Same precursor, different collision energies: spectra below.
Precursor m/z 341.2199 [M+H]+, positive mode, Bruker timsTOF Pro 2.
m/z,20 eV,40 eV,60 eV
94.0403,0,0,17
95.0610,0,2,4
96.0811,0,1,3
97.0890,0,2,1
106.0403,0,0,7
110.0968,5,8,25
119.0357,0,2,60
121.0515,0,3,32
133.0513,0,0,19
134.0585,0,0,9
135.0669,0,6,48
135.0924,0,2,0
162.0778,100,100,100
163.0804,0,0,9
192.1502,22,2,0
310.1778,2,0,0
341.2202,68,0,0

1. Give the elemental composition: C17H24N8
2. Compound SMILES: CN(CC1CCCN(C)C1c1ccnn1C)c1ncnc2nc[nH]c12
